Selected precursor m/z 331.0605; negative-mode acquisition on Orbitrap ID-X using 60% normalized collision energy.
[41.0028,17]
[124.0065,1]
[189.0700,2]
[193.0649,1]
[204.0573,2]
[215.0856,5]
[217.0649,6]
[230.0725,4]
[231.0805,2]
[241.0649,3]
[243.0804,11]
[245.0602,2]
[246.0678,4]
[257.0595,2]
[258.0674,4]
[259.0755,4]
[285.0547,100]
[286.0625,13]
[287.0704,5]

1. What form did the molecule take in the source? [M-H]-
2. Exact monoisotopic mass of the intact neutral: 332.0685
3. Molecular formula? C20H12O5
4. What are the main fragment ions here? 287.0704 C19H11O3-, 286.0625 C19H10O3-, 285.0547 C19H9O3-, 259.0755 C18H11O2-, 258.0674 C18H10O2-, 243.0804 C18H11O-, 241.0649 C18H9O-, 41.0028 C2HO-
5. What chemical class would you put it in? Organoheterocyclic compounds > Benzopyrans > 1-benzopyrans
6. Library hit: fluorescein
7. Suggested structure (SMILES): O=C1OC2(c3ccc(O)cc3Oc3cc(O)ccc32)c2ccccc21
